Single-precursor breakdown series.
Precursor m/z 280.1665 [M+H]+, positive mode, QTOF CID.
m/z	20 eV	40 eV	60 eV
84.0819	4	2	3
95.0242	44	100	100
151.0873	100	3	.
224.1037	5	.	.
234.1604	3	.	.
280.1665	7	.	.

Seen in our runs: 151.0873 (C8H11N2O+) tops the low-energy scan, 95.0242 (C4H3N2O+) tops the high-energy scan.
Label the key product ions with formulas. 151.0873 C8H11N2O+, 95.0242 C4H3N2O+
Elemental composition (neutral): C14H21N3O3
Which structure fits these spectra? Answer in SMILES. C1CCCC(C(=O)O)N1C(=O)c1cnn(C(C)(C)C)c1
